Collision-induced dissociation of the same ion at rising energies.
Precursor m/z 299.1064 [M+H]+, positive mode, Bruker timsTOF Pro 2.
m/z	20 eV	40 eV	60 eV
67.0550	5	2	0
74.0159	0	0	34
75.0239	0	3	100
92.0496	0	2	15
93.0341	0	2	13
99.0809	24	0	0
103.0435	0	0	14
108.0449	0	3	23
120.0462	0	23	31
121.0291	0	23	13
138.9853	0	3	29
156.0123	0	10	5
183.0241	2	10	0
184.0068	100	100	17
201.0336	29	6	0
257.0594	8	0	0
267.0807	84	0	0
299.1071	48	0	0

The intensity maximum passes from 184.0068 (C7H6NO3S+) at low energy to 75.0239 (C6H3+) at high energy.
Q: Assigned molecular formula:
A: C13H18N2O4S
Q: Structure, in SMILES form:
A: C(OC)C(NC(=O)c1ccc(S(N)(=O)=O)cc1)C1CC1
